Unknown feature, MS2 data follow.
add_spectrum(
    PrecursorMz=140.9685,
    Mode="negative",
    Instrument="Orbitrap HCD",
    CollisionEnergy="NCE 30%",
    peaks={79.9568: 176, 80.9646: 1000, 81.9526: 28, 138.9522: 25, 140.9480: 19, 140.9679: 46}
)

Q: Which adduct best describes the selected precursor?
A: [M-H]-
Q: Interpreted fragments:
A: 80.9646 HO3S-, 79.9568 O3S-
Q: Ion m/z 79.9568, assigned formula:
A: O3S-
Q: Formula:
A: C2H6O3S2
Q: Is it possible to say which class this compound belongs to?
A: Organic acids and derivatives > Organic sulfonic acids and derivatives > Organosulfonic acids and derivatives
Q: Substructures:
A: sulfonic acid
Q: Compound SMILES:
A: O=S(=O)(O)CCS
Q: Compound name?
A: 2-Mercaptoethanesulfonic acid
